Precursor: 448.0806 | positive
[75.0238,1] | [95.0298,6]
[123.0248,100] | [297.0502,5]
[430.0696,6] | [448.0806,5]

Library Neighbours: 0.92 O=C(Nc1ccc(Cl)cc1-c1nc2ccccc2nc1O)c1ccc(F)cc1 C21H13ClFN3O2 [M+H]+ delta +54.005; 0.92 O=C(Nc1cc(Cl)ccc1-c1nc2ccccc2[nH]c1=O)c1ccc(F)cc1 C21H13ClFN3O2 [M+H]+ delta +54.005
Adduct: [M+H]+
Candidate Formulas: C14H24Cl2FN5O2S2 (+0.2 ppm), C20H18FN3O4S2 (+2.3 ppm), C21H14F4N3O2P (-5.9 ppm); 316 CHNOPSFCl formulas within 10 ppm
Formula: C20H18FN3O4S2
Fragments: 430.0696 C20H17FN3O3S2+; 297.0502 C16H10FN2OS+; 123.0248 C7H4FO+; 95.0298 C6H4F+
Rdbe: 13
Smiles: O=C(Nc1nc(-c2ccc(S(=O)(=O)N3CCOCC3)cc2)cs1)c1ccccc1F
Instrument: Bruker timsTOF Pro 2
Collision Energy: 40 eV
Ccs: 210.1
